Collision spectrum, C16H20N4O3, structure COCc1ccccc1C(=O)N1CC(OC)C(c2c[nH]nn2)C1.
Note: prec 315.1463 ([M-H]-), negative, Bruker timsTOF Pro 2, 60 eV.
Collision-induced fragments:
strong (>30%): 94.041 [C4H4N3-] 132.045 [C8H6NO-] 194.059
medium (5-30%): 78.036 [C5H4N-] 90.034 92.049 94.038 104.037 105.046 [C6H5N2-] 118.041 [C6H4N3-] 123.043 135.066 144.044 158.063 [C10H8NO-] 168.045 182.059
